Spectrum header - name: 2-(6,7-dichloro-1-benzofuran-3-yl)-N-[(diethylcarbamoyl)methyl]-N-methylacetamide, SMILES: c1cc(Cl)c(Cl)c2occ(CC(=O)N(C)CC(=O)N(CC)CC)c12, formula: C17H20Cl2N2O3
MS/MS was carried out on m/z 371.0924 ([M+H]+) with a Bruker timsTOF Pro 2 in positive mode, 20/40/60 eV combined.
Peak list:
over 30%: 198.9714 [C9H5Cl2O+] 270.0088 [C12H10Cl2NO2+] 298.0032 [C13H10Cl2NO3+]. 5 to 30%: 74.0968 [C4H12N+] 134.9984 [C8H4Cl+] 136.0078 [C8H5Cl+] 164.0024 170.9764 [C8H5Cl2+] 192.0009 226.9670 [C10H5Cl2O2+]. up to 5%: 75.0231 98.0155 132.9918 250.0118.
Ion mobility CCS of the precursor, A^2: 255.9
